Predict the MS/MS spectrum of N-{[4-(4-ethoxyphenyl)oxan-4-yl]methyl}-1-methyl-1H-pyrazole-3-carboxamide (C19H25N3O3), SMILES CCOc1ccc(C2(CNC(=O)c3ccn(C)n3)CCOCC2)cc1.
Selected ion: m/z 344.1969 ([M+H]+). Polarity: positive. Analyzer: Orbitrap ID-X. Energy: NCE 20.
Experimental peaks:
large, > 30 %	126.066 [C5H8N3O+]
medium, 5–30 %	173.096 [C12H13O+] 201.127 [C14H17O+] 109.039 [C5H5N2O+] 222.124 [C11H16N3O2+] 219.138 [C14H19O2+] 127.050 344.196 [C19H26N3O3+]
